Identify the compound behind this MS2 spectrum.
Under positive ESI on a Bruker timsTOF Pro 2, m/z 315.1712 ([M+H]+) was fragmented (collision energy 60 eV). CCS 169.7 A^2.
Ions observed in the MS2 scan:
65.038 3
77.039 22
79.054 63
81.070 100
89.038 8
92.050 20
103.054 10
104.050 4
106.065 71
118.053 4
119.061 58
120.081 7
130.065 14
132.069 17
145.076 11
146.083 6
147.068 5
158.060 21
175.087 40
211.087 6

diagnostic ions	77.039 = phenyl
formula	C18H22N2O3
smiles	O(C)C(=O)C1CCC(Nc2cccc(-c3nc(C)co3)c2)CC1
